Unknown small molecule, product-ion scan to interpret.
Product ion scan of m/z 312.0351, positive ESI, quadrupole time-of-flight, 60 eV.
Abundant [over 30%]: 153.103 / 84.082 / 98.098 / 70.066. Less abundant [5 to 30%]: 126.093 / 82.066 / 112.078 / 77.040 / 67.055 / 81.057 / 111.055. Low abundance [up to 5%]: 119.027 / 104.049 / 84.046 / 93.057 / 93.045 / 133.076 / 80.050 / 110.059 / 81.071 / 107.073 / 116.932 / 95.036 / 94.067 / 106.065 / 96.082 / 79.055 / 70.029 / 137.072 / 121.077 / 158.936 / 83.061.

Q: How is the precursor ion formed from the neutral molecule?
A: [M+H]+
Q: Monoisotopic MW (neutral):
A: 311.0269
Q: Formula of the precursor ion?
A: C12H15BrN3O2+
Q: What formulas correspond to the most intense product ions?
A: 111.055 C5H7N2O+; 98.098 C6H12N+; 93.045 C5H5N2+; 84.082 C5H10N+; 82.066 C5H8N+; 81.057 C5H7N+; 70.066 C4H8N+; 67.055 C5H7+
Q: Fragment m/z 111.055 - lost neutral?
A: C7H8BrNO
Q: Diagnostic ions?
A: 84.082 = tetrahydropyridinium (piperidine type)
Q: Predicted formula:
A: C12H14BrN3O2
Q: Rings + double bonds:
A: 7
Q: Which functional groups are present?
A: tertiary amine, piperidine, furan, aryl bromide
Q: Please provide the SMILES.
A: c1(C2CCCN(C)C2)nc(-c2ccc(Br)o2)no1
